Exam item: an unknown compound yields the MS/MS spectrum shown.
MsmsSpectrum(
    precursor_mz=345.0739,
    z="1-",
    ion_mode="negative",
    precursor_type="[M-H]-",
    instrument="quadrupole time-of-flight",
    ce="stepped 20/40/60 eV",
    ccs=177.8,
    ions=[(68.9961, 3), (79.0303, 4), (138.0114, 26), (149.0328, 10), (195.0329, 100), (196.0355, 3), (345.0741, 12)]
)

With [M-H]- as the ion type, we get M = 345.0739 + 1.0073 = 346.0812.
Elemental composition C14H14ClF3N4O (+1.0 ppm, RDBE 8), picked from 110 formulas within 10 ppm.
Diagnostic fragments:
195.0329 C9H8ClN2O-, loss of C5H5F3N2
149.0328 C5H4F3N2-, loss of C9H9ClN2O
138.0114 C7H5ClN-, loss of C7H8F3N3O
79.0303 C4H3N2-, loss of C10H10ClF3N2O
Assigned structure CNC(=O)c1ccc(Cl)c(NCc2cc(C(F)(F)F)nn2C)c1; molecular formula C14H14ClF3N4O.
